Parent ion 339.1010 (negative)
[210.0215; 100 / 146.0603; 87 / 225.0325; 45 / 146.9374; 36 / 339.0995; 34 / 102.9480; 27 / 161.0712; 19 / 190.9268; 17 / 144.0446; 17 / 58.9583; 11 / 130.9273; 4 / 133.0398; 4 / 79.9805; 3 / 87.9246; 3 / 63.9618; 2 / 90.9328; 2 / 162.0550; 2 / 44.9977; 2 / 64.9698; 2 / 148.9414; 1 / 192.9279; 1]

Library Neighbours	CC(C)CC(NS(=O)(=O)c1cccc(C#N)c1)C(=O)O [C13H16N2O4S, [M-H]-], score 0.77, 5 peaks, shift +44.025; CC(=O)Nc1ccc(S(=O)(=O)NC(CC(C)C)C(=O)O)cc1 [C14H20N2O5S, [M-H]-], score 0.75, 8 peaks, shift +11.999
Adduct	[M-H]-
Neutral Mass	340.1093
Candidate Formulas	C13H22F2N2O2S2 (-2.4 ppm), C15H20N2O5S (-3.0 ppm), C12H22Cl2F4N2 (-3.9 ppm), C13H19F3N2O3S (+4.2 ppm); 43 CHNOPSFCl formulas within 5 ppm
Formula	C15H20N2O5S
Fragments	225.0325 C9H9N2O3S-, 210.0215 C9H8NO3S-, 146.0603 C9H8NO-
Smiles	O=S(=O)(NC(CCCC)C(=O)O)c1ccc2c(c1)CCC(=O)N2
Name	N-[(2-oxo-1,2,3,4-tetrahydroquinolin-6-yl)sulfonyl]norleucine
Instrument	Orbitrap ID-X
Collision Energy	stepped or merged NCE 20/30/60
